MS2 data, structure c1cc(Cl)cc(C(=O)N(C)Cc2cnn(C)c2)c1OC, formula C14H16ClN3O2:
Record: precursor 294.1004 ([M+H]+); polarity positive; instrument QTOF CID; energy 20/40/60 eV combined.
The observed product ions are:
# over 30%
95.0605,169.0056
# 5 to 30%
110.9999,125.9869
# up to 5%
153.9821
